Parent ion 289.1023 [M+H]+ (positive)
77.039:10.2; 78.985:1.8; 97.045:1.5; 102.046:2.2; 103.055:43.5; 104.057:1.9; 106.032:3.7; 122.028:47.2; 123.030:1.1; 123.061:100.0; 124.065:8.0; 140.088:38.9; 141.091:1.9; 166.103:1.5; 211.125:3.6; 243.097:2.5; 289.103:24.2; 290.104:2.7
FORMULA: C12H17FN2O3S
FRAGMENTS: 123.061 C8H8F+, 122.028 C3H8NO2S+, 103.055 C8H7+
DIAGNOSTIC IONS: 77.039 = phenyl
RDBE: 5
GROUPS: amide; sulfonamide; benzene ring; aryl fluoride
SMILES: CC(NS(C)(=O)=O)C(=O)NCCc1ccc(F)cc1
INSTRUMENT: Bruker timsTOF Pro 2
COLLISION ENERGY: stepped 20/40/60 eV
CCS: 161.7
